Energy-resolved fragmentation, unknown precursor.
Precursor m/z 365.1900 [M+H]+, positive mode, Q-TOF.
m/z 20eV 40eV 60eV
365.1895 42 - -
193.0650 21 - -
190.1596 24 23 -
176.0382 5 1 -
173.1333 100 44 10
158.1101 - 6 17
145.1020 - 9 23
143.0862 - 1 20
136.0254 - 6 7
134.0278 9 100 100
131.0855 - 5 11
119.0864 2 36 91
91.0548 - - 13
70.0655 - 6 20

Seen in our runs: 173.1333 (C13H17+) tops the low-energy scan, 134.0278 (C4H8NO2S+) tops the high-energy scan.
Give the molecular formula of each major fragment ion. 190.1596 C13H20N+; 173.1333 C13H17+; 158.1101 C12H14+; 145.1020 C11H13+; 143.0862 C11H11+; 134.0278 C4H8NO2S+; 131.0855 C10H11+; 119.0864 C9H11+
Elemental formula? C19H28N2O3S
SMILES: Cc1cccc(C2CCCCN2C(=O)CCN2CCCS2(=O)=O)c1C
